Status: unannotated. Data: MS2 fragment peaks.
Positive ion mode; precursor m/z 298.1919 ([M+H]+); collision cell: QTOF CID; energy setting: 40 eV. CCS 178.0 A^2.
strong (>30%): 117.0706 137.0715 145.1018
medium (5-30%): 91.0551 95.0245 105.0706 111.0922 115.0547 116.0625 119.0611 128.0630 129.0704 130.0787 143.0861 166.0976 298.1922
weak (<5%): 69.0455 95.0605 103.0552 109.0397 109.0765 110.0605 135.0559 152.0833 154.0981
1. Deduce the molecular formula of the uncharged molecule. C18H23N3O
2. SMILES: CC(C)c1[nH]ncc1C(=O)NCC1CCCc2ccccc21
